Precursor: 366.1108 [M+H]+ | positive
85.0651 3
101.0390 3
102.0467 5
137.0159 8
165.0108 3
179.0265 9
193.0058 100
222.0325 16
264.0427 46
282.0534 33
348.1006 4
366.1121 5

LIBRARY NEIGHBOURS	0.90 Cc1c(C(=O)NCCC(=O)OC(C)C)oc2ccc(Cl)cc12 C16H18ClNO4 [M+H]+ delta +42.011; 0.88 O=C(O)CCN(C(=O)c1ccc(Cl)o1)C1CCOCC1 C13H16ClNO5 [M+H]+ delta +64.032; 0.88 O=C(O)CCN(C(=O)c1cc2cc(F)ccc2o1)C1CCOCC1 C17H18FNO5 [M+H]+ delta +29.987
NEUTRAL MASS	365.1030
FORMULA	C18H20ClNO5
GROUPS	carboxylic acid; amide; benzene ring; furan; aryl chloride
SMILES	Cc1c(C(=O)N(CCC(=O)O)C2CCOCC2)oc2ccc(Cl)cc12
INSTRUMENT	Bruker timsTOF Pro 2
COLLISION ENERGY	20/40/60 eV combined
CCS	183.1
